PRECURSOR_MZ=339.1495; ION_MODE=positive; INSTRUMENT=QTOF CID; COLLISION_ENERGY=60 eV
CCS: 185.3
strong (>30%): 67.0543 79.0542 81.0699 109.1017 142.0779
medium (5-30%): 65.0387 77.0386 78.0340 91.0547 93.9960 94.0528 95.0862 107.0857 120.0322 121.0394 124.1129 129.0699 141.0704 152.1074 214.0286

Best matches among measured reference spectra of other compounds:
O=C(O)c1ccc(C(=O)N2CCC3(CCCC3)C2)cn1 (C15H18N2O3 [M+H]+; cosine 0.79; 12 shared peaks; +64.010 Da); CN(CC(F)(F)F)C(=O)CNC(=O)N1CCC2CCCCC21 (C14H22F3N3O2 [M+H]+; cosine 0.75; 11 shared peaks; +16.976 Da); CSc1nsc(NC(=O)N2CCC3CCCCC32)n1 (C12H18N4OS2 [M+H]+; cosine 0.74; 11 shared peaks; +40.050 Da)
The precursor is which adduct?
[M+H]+
Formulas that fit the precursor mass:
C17H23ClF4 (-0.6 ppm), C15H22N4O3S (+2.8 ppm), C13H19FN8S (-4.5 ppm), C13H24FN2O5P (+4.5 ppm); 52 CHNOPSFCl formulas within 10 ppm
Which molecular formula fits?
C15H22N4O3S
Can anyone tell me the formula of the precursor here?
C15H23N4O3S+
Loss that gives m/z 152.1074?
C6H9N3O2S
Detected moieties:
sulfonamide; urea; pyridine; pyrrolidine
Identify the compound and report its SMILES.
CNS(=O)(=O)c1ccc(NC(=O)N2CCC3CCCCC32)nc1
